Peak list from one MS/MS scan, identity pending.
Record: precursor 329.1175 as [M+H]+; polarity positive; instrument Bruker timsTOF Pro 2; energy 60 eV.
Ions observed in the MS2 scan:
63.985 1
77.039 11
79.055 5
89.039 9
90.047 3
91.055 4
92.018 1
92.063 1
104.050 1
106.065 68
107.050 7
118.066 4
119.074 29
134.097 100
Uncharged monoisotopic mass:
328.1093
What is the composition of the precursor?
C14H21N2O5S+
Formula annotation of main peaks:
106.065 C7H8N+; 89.039 C7H5+; 77.039 C6H5+
Interpret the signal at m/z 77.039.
C6H5+
Assign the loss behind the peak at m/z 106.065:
C7H13NO5S
Indicative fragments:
91.055 = benzyl/tropylium; 77.039 = phenyl
What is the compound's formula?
C14H20N2O5S
Ring/double-bond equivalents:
6
What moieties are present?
carboxylic acid; amide; sulfonamide; benzene ring
Structure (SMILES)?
CCNS(=O)(=O)c1ccc(CNC(=O)C(C)(C)C(=O)O)cc1
